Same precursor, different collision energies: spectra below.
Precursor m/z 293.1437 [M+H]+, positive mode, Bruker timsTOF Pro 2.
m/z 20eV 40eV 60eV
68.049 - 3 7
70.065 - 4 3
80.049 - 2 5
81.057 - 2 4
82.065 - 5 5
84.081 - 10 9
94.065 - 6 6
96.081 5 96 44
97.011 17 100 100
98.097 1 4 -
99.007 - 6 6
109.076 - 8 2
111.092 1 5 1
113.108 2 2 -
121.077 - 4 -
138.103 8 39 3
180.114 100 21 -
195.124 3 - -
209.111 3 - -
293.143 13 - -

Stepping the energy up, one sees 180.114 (C9H14N3O+) lose its lead to 97.011 (C5H5S+).
Question: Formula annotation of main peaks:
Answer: 180.114 C9H14N3O+; 138.103 C7H12N3+; 97.011 C5H5S+; 96.081 C6H10N+; 84.081 C5H10N+
Question: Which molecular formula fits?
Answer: C14H20N4OS
Question: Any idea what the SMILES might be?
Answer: Cc1nc(CN2CCCC(NCc3cccs3)C2)no1
